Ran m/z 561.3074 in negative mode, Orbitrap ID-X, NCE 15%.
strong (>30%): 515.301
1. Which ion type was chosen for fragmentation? [M+HCOO]-
2. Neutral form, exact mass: 516.3087
3. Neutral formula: C30H44O7
4. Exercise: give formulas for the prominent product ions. 515.301 C30H43O7-
5. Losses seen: CH2O2 (formic acid from the adduct) to 515.301
6. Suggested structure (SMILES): C1(O)CC(C(C)CC(=O)CC(C)C(=O)O)C2(C)CC(=O)C3=C(C(O)CC4C(C)(C)C(=O)CCC34C)C12C
7. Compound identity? Ganoderic acid A
8. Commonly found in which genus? Ganoderma
